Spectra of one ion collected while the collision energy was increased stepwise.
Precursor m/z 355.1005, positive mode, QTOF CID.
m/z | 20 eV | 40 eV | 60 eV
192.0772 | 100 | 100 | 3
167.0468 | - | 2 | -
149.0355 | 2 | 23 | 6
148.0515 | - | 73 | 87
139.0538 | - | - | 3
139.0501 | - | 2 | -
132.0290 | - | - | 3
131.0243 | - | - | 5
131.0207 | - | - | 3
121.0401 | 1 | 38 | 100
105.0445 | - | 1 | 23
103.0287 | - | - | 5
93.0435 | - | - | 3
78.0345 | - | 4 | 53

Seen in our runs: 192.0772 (C9H10N3O2+) tops the low-energy scan, 121.0401 (C6H5N2O+) tops the high-energy scan.
Precursor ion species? [M+H]+
Fragmentation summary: 192.0772 C9H10N3O2+; 121.0401 C6H5N2O+; 105.0445 C6H5N2+
Molecular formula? C15H13F3N4O3
Annotated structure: C(COc1ccc(C(F)(F)F)cn1)NC(=O)c1ccc(C(N)=O)cn1
